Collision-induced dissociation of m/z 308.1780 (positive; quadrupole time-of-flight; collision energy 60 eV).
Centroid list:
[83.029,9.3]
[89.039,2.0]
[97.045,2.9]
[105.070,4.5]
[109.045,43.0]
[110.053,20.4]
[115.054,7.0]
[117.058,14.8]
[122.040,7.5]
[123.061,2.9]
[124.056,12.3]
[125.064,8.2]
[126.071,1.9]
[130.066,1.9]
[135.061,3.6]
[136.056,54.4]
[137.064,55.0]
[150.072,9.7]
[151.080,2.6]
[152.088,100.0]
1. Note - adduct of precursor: [M+H]+
2. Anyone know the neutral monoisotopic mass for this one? 307.1696
3. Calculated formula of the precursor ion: C16H23FN3O2+
4. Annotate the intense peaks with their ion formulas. 152.088 C9H11FN+; 137.064 C8H8FN+; 136.056 C8H7FN+
5. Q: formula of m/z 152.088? C9H11FN+
6. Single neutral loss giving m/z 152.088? C7H12N2O2
7. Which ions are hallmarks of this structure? 109.045 = fluorobenzyl
8. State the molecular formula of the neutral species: C16H22FN3O2
9. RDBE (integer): 7
10. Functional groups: amide, aniline nitrogen, benzene ring, aryl fluoride
11. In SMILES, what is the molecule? Cc1cc(NC(C)C(=O)N(C)CC(=O)NC2CC2)ccc1F
